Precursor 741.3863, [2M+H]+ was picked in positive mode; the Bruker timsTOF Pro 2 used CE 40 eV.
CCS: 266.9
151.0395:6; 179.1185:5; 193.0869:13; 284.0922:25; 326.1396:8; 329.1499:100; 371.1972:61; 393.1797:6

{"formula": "C21H26N2O4", "rdbe": "10", "smiles": "CCNC(=O)c1ccc(C)c(NC(=O)c2ccc(OC)cc2OC(C)C)c1"}
